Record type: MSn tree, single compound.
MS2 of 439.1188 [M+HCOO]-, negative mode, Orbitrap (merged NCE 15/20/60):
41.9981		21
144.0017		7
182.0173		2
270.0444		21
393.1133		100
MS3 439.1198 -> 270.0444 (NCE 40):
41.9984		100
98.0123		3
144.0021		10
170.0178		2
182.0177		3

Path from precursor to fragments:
C19H21ClFN4O5- -(C5H12FNO4)-> C14H9ClN3O-
1. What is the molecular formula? C18H20ClFN4O3
2. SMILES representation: O=C(NC1CC(=O)N(C2CC2)C1)NC1CCN(c2ccc(F)c(Cl)c2)C1=O
